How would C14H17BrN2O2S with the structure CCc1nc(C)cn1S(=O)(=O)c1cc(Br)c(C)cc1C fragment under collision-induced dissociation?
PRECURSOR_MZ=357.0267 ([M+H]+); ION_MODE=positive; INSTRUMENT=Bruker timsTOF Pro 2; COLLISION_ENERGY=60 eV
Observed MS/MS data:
77.0393(0.30) 78.0473(0.51) 82.0534(0.04) 91.0541(0.02) 95.0613(0.28) 102.0458(0.02) 103.0546(0.64) 104.0627(1.00) 109.0764(0.96) 182.9807(0.21)
Ion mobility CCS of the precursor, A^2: 170.6
